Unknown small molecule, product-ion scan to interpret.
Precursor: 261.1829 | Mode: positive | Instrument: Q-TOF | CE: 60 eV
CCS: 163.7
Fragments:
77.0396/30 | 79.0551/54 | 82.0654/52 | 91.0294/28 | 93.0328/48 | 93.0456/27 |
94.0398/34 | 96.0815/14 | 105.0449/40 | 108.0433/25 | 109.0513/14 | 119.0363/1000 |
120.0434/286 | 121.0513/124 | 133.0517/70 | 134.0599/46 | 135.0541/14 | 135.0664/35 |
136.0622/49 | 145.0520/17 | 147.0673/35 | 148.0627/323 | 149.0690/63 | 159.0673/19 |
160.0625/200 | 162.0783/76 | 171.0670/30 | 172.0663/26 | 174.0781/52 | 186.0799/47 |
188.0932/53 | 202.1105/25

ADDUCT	[M+H]+
NEUTRAL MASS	260.1749
PRECURSOR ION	C13H21N6+
FRAGMENTS	160.0625 C7H6N5+, 148.0627 C6H6N5+, 119.0363 C5H3N4+
FORMULA	C13H20N6
RDBE	7
GROUPS	tertiary amine, aniline nitrogen, piperidine, pyrazole, pyrimidine
SMILES	n1cnc2[nH]ncc2c1N1CCC(CN(C)C)CC1
